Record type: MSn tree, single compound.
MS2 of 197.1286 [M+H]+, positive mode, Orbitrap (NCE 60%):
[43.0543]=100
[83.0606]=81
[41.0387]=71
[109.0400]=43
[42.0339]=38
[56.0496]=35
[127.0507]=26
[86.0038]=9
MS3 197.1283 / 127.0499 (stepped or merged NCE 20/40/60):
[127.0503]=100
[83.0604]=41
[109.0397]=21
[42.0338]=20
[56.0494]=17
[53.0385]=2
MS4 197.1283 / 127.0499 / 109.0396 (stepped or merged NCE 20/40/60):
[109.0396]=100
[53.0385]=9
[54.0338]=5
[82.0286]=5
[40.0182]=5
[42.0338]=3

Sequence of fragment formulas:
C10H17N2O2+, minus C5H10 gives C5H7N2O2+, minus H2O gives C5H5N2O+
Formula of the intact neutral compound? C10H16N2O2
What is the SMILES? Cc1c(C(=O)O)cnn1C(C)C(C)C
